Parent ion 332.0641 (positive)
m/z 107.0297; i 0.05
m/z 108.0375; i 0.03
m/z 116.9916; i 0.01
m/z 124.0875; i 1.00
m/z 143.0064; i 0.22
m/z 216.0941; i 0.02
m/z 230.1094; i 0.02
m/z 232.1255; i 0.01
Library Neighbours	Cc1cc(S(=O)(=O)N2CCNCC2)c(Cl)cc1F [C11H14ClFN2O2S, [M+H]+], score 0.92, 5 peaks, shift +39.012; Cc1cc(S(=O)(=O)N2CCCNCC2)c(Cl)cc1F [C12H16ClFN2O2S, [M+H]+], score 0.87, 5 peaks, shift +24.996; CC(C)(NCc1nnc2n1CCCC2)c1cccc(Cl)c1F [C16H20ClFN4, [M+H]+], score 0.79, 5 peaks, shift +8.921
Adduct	[M+H]+
Candidate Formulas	C14H13N5OS2 (+2.0 ppm), C13H15ClFN3O2S (+3.2 ppm), C13H9F4N3O3 (-3.6 ppm); 85 CHNOPSFCl formulas within 10 ppm
Formula	C13H15ClFN3O2S
Fragments	143.0064 C7H5ClF+, 108.0375 C7H5F+, 107.0297 C7H4F+
Groups	sulfone, benzene ring, aryl fluoride, aryl chloride
Smiles	CCc1nnc(CS(=O)(=O)Cc2ccc(F)cc2Cl)n1C
Name	3-{[(2-chloro-4-fluorophenyl)methanesulfonyl]methyl}-5-ethyl-4-methyl-4H-1,2,4-triazole
Instrument	Bruker timsTOF Pro 2
Collision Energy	60 eV
